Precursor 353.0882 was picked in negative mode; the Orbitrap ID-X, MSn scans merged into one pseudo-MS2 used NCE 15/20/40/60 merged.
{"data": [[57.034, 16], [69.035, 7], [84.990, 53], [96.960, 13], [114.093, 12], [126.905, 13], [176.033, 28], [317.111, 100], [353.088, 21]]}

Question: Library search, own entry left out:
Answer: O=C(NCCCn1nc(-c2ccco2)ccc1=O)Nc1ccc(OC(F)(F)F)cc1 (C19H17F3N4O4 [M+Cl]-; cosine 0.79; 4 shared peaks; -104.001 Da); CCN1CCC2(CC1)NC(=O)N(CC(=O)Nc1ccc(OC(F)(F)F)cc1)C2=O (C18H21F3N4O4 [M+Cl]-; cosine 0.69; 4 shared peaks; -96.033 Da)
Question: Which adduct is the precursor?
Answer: [M+Cl]-
Question: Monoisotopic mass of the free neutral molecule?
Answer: 318.1191
Question: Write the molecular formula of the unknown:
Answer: C14H17F3N2O3
Question: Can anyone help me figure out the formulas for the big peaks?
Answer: 317.111 C14H16F3N2O3-, 176.033 C7H5F3NO-, 114.093 C6H12NO-, 84.990 CF3O-, 57.034 C3H5O-
Question: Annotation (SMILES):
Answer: CC1(O)CCN(C(=O)Nc2ccc(OC(F)(F)F)cc2)CC1
